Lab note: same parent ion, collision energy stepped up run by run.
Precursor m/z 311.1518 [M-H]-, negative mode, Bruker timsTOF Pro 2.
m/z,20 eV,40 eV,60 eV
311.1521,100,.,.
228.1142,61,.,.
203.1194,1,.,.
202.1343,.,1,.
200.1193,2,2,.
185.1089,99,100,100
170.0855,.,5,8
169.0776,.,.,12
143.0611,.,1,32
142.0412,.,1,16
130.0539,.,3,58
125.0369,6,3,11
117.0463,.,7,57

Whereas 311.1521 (C17H19N4O2-) is the most intense fragment under gentle conditions, 185.1089 (C12H13N2-) prevails under harsh ones.
Question: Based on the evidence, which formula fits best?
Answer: C17H20N4O2
Question: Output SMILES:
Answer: Cc1cc(C(=O)NC(CC(C)C)c2nc3ccccc3[nH]2)on1
